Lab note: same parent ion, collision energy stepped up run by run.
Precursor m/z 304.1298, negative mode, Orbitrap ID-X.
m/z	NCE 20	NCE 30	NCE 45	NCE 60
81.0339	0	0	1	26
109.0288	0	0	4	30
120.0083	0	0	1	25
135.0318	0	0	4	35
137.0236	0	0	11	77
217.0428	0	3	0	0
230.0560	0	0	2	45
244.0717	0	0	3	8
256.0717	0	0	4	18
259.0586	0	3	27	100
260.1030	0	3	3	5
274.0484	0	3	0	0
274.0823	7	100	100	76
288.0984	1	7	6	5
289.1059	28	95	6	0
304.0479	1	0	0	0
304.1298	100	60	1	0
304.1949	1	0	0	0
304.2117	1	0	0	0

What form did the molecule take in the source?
[M-H]-
What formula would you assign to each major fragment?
289.1059 C14H15N3O4-, 274.0823 C13H12N3O4-, 256.0717 C13H10N3O3-
Based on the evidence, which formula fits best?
C15H19N3O4
Any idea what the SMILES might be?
COc1cc(C(=O)Nc2cc(C)nn2C)cc(OC)c1OC
